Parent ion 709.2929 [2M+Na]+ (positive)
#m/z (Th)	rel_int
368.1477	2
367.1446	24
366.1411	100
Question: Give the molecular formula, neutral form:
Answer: C16H20F3N3O2
Question: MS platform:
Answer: Bruker timsTOF Pro 2
Question: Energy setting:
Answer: stepped 20/40/60 eV
Question: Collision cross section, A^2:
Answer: 260.2
